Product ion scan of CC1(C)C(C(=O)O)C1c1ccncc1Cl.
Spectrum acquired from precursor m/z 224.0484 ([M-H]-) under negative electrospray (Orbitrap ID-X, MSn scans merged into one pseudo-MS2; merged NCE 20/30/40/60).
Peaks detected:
1) 102.035	3 <C7H4N->
2) 111.996	3 <C5H3ClN->
3) 138.011	9 <C7H5ClN->
4) 144.082	6 <C10H10N->
5) 180.058	53 <C10H11ClN->
6) 224.048	100 <C11H11ClNO2->
